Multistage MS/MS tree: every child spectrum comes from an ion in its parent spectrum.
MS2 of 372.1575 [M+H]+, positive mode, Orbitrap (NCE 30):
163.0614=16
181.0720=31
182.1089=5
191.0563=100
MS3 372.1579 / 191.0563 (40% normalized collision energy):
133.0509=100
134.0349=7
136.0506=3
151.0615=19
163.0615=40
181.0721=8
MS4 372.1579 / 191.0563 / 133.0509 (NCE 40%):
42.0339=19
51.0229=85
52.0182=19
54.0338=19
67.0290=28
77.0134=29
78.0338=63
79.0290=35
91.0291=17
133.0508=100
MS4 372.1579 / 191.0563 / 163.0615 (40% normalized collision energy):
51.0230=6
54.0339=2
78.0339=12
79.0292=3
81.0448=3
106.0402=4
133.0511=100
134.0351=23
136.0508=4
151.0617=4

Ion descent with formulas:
C17H19FN7O2+, minus C9H12FN3 gives C8H7N4O2+, minus C2H2O2 gives C6H5N4+
C17H19FN7O2+, minus C9H12FN3 gives C8H7N4O2+, minus CO gives C7H7N4O+
formula: C17H18FN7O2
smiles: Cn1ncc2c(=O)n(CC(=O)N3CCN(c4cncc(F)c4)CC3)cnc21
